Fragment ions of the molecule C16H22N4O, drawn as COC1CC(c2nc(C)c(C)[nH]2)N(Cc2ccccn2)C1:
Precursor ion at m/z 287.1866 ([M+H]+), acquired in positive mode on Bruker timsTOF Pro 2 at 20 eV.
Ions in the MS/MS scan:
{191.118, 1.00} / {287.187, 0.37} / {159.092, 0.36}
{97.076, 0.19} / {147.092, 0.07} / {255.161, 0.03}
